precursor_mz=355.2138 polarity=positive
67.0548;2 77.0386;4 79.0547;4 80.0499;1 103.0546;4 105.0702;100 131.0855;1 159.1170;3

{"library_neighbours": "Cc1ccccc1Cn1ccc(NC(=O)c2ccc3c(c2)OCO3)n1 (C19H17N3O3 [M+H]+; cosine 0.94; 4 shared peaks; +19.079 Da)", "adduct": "[M+H]+", "formula": "C20H26N4O2", "fragments": "105.0702 C8H9+, 103.0546 C8H7+, 79.0547 C6H7+, 77.0386 C6H5+", "diagnostic_ions": "77.0386 = phenyl", "groups": "amide, methoxy, benzene ring, pyrrolidine", "smiles": "COC1CN(C(=O)C2(c3cccc(C)c3)CCCC2)CC1c1c[nH]nn1", "instrument": "Bruker timsTOF Pro 2", "collision_energy": "60 eV", "ccs": "183.7"}
